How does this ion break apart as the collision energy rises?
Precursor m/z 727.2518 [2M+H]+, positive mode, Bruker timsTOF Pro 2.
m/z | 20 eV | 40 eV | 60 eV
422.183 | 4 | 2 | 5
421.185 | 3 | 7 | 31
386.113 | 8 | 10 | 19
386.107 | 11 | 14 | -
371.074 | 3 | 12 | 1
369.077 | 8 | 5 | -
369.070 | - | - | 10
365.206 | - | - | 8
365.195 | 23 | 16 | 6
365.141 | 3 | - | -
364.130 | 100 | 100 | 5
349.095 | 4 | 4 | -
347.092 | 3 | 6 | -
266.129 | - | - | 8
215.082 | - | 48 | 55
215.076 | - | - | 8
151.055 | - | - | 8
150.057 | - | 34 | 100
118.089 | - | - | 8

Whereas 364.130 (C20H18N3O4+) is the most intense fragment under gentle conditions, 150.057 (C8H8NO2+) prevails under harsh ones.
Fragments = 364.130 C20H18N3O4+; 150.057 C8H8NO2+
Formula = C20H17N3O4
Smiles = O=C(Nc1cccc2[nH]ccc12)C1CC(=O)N(c2ccc3c(c2)OCO3)C1
Name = 1-(1,3-dioxaindan-5-yl)-N-(1H-indol-4-yl)-5-oxopyrrolidine-3-carboxamide
